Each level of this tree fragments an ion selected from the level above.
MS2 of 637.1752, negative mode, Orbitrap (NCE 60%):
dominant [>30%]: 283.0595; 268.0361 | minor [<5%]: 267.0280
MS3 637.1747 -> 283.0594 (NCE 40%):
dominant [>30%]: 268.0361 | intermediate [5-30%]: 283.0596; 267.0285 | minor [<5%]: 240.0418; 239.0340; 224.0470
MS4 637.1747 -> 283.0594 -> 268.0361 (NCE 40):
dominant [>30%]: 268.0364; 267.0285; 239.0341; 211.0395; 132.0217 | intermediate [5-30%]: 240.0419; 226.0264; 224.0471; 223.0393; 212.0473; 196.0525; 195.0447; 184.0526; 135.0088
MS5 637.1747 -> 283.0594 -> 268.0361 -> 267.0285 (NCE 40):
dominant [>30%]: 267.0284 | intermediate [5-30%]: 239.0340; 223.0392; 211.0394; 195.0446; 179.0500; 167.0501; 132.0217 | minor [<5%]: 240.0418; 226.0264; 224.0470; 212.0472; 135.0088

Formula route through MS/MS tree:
C29H33O16- -(C13H22O11)-> C16H11O5- -(CH3)-> C15H8O5- -(H)-> C15H7O5-
1. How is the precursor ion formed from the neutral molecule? [M+HCOO]-
2. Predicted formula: C28H32O14
3. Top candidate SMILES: COc1ccc(-c2coc3cc(OC4OC(COC5OC(C)C(O)C(O)C5O)C(O)C(O)C4O)cc(O)c3c2=O)cc1
